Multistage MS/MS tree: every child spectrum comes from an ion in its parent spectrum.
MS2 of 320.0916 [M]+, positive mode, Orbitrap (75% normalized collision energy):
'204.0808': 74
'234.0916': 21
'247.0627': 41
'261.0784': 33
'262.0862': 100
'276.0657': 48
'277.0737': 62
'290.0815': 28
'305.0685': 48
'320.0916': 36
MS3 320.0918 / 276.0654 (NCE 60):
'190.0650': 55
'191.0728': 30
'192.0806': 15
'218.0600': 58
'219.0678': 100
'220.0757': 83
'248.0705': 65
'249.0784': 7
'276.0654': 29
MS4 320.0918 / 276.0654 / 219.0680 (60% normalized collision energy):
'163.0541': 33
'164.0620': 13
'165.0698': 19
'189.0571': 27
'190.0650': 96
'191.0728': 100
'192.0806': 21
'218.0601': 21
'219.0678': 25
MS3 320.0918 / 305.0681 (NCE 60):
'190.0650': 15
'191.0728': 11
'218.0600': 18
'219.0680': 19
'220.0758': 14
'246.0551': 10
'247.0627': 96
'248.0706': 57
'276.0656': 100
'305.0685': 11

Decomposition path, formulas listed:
C19H14NO4+, minus C2H4O gives C17H10NO3+, minus C2HO2 gives C15H9NO+
C19H14NO4+, minus CH3 gives C18H11NO4+
1. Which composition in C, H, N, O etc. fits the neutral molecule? C19H14NO4+
2. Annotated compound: Pseudocoptisine
3. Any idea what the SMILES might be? c1c2c(cc3c1OCO3)-c1cc3cc4c(cc3c[n+]1CC2)OCO4
